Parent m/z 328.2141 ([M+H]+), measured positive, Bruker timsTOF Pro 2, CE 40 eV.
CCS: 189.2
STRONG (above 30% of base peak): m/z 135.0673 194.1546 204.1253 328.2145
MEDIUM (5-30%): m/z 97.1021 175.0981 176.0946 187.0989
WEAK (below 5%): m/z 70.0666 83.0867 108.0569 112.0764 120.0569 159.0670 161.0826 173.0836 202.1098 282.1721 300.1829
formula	C18H25N5O
smiles	O=C(CC1CCCCC1)N1CCC(Nc2ccc3nccn3n2)C1
name	2-cyclohexyl-1-[3-({imidazo[1,2-b]pyridazin-6-yl}amino)pyrrolidin-1-yl]ethan-1-one
